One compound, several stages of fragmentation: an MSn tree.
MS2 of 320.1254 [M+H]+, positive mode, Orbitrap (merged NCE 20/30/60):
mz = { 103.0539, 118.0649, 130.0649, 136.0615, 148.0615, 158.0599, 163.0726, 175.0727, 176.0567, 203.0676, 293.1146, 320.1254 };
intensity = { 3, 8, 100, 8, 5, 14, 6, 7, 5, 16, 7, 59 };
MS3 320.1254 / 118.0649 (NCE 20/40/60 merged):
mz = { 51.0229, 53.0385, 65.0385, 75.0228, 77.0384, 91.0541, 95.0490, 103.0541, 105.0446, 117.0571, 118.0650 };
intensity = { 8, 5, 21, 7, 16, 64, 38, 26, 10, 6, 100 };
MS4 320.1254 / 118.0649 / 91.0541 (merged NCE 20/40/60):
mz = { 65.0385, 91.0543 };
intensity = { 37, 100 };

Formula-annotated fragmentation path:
C16H14N7O+, minus C8H6N6O gives C8H8N+, minus CHN gives C7H7+
Based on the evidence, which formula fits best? C16H13N7O. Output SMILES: O=C(Cn1ccc2ccccc21)Nc1cc(-n2cncn2)ncn1.
